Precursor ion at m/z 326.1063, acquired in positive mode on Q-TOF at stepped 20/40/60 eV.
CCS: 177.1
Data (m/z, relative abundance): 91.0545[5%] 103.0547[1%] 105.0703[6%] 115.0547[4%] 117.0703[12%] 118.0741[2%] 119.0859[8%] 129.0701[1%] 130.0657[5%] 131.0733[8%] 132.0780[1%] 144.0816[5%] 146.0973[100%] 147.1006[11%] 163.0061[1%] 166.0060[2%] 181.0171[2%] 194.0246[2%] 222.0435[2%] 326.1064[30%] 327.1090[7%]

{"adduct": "[M+H]+", "neutral_mass": "325.0982", "precursor_ion": "C18H17ClN3O+", "fragments": "146.0973 C10H12N+; 131.0733 C9H9N+; 117.0703 C9H9+", "formula": "C18H16ClN3O", "rdbe": "12", "groups": "tertiary amine; benzene ring; pyrimidine; aryl chloride", "smiles": "O=c1[nH]c(CN2CCc3ccccc3C2)nc2cc(Cl)ccc12", "name": "7-chloro-2-[(1,2,3,4-tetrahydroisoquinolin-2-yl)methyl]-3,4-dihydroquinazolin-4-one"}
